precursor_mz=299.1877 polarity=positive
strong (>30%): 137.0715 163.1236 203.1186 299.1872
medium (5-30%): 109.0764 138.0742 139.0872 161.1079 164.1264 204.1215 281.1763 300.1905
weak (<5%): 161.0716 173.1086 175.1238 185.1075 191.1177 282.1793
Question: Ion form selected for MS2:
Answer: [M+H]+
Question: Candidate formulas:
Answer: C17H22N4O (+3.6 ppm), C12H28FN2O3P (-5.8 ppm), C12H22F4N4 (+7.9 ppm), C16H26O5 (+8.0 ppm), C14H28F2O2S (+8.8 ppm); 16 CHNOPSFCl formulas within 10 ppm
Question: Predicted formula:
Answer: C17H22N4O
Question: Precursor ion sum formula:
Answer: C17H23N4O+
Question: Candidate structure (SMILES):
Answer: Cc1cc(C)n(CC(=O)Nc2ccccc2N2CCCC2)n1
Question: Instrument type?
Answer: Bruker timsTOF Pro 2
Question: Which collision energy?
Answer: 20 eV
Question: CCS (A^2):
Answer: 172.3
